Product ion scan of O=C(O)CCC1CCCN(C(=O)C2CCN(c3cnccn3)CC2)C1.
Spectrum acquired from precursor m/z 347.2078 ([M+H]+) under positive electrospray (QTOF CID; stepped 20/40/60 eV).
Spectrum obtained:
79.0293=2 | 96.0812=3 | 108.0561=33 | 134.0720=10 | 158.1182=6 | 160.0874=3 | 162.1032=27 | 172.0875=4 | 190.0982=53 | 252.1600=3 | 347.2094=100
